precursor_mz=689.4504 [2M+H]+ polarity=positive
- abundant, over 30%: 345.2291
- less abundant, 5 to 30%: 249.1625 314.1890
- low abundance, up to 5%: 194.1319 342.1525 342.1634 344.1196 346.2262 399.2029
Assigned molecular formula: C19H28N4O2. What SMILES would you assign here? n1(C)ncc(C2C(C(=O)NCCC3=CCCCC3)CC(=O)N2C)c1C. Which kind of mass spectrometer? Bruker timsTOF Pro 2. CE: 20 eV. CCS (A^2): 267.4.
